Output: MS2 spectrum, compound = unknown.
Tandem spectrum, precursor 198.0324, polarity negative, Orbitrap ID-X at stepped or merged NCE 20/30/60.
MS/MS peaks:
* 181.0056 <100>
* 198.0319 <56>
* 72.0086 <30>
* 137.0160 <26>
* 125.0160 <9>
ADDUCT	[M-H]-
NEUTRAL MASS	199.0400
FORMULA	C9H10ClNO2
SMILES	NC(Cc1ccc(Cl)cc1)C(=O)O
NAME	Fenclonine
